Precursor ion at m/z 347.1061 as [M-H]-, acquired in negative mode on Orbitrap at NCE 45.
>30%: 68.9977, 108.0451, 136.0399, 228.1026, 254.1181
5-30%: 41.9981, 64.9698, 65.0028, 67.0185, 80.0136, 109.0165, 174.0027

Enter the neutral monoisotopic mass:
348.1144
Precursor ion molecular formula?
C17H19N2O4S-
Major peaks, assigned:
254.1181 C16H16NO2-, 228.1026 C14H14NO2-, 136.0399 C7H6NO2-, 108.0451 C6H6NO-, 64.9698 HO2S-
What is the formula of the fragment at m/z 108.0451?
C6H6NO-
If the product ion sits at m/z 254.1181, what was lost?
CH3NO2S
Hallmark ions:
41.9981 = cyanate
What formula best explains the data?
C17H20N2O4S
Hydrogen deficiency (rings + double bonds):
9
functional_groups:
amide; sulfonamide; benzene ring; pyrrolidine; furan
Q: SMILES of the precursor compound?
CNS(=O)(=O)c1cc(C(=O)N2CCC(c3ccccc3C)C2)co1
Which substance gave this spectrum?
N-methyl-4-[3-(2-methylphenyl)pyrrolidine-1-carbonyl]furan-2-sulfonamide
